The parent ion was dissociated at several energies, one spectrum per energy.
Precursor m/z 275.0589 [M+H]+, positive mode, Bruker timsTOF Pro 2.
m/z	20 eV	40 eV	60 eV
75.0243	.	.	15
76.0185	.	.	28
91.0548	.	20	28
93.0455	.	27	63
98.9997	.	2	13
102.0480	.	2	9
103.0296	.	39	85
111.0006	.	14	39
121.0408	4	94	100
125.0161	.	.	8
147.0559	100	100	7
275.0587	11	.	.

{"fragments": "147.0559 C8H7N2O+; 111.0006 C6H4Cl+; 103.0296 C6H3N2+; 98.9997 C5H4Cl+; 93.0455 C5H5N2+; 91.0548 C7H7+; 76.0185 C5H2N+; 75.0243 C6H3+", "formula": "C14H11ClN2O2", "smiles": "N#Cc1cccn(CCOc2ccc(Cl)cc2)c1=O"}
